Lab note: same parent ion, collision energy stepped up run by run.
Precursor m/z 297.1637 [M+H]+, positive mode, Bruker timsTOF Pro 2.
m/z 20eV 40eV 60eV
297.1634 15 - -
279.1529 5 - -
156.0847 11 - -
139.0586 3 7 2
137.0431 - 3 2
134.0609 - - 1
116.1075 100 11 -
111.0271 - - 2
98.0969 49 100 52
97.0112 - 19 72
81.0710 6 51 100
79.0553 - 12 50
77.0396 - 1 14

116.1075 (C6H14NO+) dominates at low energy and 81.0710 (C6H9+) at high energy.
{"fragments": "156.0847 C8H14NS+, 116.1075 C6H14NO+, 98.0969 C6H12N+, 97.0112 C5H5S+, 81.0710 C6H9+, 79.0553 C6H7+, 77.0396 C6H5+", "formula": "C15H24N2O2S", "smiles": "C1(O)CCCCC1NC(=O)NCC(C)Cc1cccs1"}
